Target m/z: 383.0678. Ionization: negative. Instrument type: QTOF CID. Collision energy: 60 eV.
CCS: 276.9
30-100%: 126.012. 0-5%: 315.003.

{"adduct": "[M+Cl]-", "neutral_mass": "348.0989", "formula": "C16H17ClN4O3", "smiles": "COc1ncccc1CNC(=O)NCC(=O)Nc1ccc(Cl)cc1", "name": "N-(4-chlorophenyl)-2-({[(2-methoxypyridin-3-yl)methyl]carbamoyl}amino)acetamide"}
